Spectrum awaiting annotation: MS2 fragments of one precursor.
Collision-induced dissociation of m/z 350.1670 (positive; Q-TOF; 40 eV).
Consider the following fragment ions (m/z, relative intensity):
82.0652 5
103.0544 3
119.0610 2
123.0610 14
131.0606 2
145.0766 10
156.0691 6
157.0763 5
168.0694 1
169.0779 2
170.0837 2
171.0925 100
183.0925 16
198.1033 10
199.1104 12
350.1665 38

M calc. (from [M+H]+): 350.1670 - 1.0073 = 349.1597 Da
Formula: C21H20FN3O, +2.0 ppm, RDBE 13 (one of 51 candidates at 10 ppm).
Product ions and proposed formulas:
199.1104 C14H15O+, loss of C7H6FN3
157.0763 C10H9N2+, loss of C11H12FNO
123.0610 C8H8F+, loss of C13H13N3O
103.0544 C8H7+, loss of C13H14FN3O
82.0652 C5H8N+, loss of C16H13FN2O
Q: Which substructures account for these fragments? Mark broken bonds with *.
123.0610 *C(C)c1cccc(F)c1
103.0544 *c1cccc(C(*)C)c1
82.0652 *C1=CCN(*)CC1
Output: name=2-(3-fluorophenyl)-1-(4-{1H-pyrrolo[2,3-b]pyridin-3-yl}-1,2,3,6-tetrahydropyridin-1-yl)propan-1-one; formula=C21H20FN3O; smiles=CC(C(=O)N1CC=C(c2c[nH]c3ncccc23)CC1)c1cccc(F)c1
